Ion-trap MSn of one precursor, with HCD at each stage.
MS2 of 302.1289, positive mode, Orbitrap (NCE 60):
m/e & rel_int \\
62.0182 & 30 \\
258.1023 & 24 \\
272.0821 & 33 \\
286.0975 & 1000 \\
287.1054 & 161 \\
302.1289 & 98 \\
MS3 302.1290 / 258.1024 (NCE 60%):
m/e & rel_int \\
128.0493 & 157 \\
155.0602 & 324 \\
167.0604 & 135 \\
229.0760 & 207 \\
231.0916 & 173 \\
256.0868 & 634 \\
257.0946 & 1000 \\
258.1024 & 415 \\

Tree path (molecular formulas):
C19H16N3O+, minus C2H4O gives C17H12N3+
1. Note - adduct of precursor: [M+H]+
2. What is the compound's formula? C19H15N3O
3. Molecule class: Organoheterocyclic compounds > Diazanaphthalenes
4. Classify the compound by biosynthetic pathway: Alkaloids / Tryptophan alkaloids
5. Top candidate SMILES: CN1C2=C3N=c4ccccc4=C3CCN2C(=O)c2ccccc21
6. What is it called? Dehydroevodiamine
